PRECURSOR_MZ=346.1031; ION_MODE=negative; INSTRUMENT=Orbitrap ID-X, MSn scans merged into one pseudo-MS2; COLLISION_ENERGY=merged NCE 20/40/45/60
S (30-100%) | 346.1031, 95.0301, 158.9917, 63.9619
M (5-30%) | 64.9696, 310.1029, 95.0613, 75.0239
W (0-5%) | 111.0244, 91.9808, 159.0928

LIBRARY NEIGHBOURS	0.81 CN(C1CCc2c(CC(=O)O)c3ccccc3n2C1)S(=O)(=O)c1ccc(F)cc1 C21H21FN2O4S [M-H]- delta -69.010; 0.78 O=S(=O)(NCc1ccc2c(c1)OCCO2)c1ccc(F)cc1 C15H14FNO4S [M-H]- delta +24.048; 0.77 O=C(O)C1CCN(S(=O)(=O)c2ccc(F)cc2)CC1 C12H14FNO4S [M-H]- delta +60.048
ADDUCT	[M-H]-
FORMULA	C17H18FN3O2S
RDBE	10
NAME	4-FLUORO-N-[(1-PROPYL-1H-1,3-BENZODIAZOL-5-YL)METHYL]BENZENE-1-SULFONAMIDE
SMILES	CCCn1cnc2cc(CNS(=O)(=O)c3ccc(F)cc3)ccc21
